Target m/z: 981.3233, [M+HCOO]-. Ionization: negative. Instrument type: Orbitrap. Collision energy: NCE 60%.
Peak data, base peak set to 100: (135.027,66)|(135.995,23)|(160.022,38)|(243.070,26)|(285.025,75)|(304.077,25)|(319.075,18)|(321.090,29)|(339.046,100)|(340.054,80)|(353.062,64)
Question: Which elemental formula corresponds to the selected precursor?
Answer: C49H55Cl2N10O4S2-
Question: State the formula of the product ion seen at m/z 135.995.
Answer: C7H3ClN-
Question: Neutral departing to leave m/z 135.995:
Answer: C42H52ClN9O4S2
Question: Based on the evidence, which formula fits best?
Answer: C48H54Cl2N10O2S2
Question: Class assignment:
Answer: Organoheterocyclic compounds > Thienodiazepines
Question: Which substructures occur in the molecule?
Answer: amide; benzene ring; thiophene; aryl chloride; long alkyl chain
Question: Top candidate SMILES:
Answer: c1(C)sc2c(c1C)C(c1ccc(Cl)cc1)=NC(CC(=O)NCCCCCCCCCCNC(=O)CC1N=C(c3ccc(Cl)cc3)c3c(sc(C)c3C)-n3c(C)nnc31)c1nnc(C)n1-2
